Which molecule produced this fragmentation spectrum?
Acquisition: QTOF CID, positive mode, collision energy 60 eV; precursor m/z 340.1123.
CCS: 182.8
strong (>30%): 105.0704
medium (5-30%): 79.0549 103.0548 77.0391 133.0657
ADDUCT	[M+H]+
FORMULA	C18H17N3O2S
GROUPS	amide; methoxy; benzene ring
SMILES	COc1ccc(-c2nsc(NC(=O)c3cc(C)ccc3C)n2)cc1
